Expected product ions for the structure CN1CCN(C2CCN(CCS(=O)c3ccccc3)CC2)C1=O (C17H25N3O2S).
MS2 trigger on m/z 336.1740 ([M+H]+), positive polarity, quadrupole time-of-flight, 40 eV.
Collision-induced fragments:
strong (>30%): 153.1025 [C8H13N2O+] 167.1180 [C9H15N2O+] 139.0866 [C7H11N2O+]
medium (5-30%): 85.0886 [C5H11N+] 210.1607 [C11H20N3O+] 84.0805 [C5H10N+] 110.0966 [C7H12N+] 83.0729 [C5H9N+]
CCS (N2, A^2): 177.4
